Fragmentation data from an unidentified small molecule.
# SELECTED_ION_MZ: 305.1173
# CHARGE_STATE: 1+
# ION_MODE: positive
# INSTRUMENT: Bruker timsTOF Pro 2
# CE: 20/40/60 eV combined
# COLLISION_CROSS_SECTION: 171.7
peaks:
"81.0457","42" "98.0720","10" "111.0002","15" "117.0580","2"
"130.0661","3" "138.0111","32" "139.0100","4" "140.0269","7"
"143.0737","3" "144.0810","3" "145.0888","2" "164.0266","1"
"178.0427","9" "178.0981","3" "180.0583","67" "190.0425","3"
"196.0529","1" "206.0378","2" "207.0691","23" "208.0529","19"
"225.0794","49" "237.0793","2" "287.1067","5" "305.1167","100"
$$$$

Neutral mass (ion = [M+H]+): 305.1173 - 1.0073 = 304.1100 Da.
50 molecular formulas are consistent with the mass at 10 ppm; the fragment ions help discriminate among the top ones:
C10H14F2N6O3 +1.6 ppm, 84%
C15H17ClN4O +3.1 ppm, 99%
C14H17N4O2P +3.7 ppm, 99%
C13H13FN6O2 +5.3 ppm, 99%
C11H21N4O2PS -7.4 ppm, 97%
Fragments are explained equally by C15H17ClN4O and C14H17N4O2P; identified formula C15H17ClN4O (+3.1 ppm, RDBE 9).
MS2 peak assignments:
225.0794 C11H14ClN2O+, loss of C4H4N2
208.0529 C11H11ClNO+, loss of C4H7N3
207.0691 C11H12ClN2+, loss of C4H6N2O
180.0583 C10H11ClN+, loss of C5H7N3O
178.0427 C10H9ClN+, loss of C5H9N3O
138.0111 C7H5ClN+, loss of C8H13N3O
111.0002 C6H4Cl+, loss of C9H14N4O
98.0720 C4H8N3+, loss of C11H10ClNO
81.0457 C4H5N2+, loss of C11H13ClN2O
Output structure O=C(NCc1c[nH]cn1)C1CCN(c2ccccc2Cl)C1, formula C15H17ClN4O.
Stereochemistry: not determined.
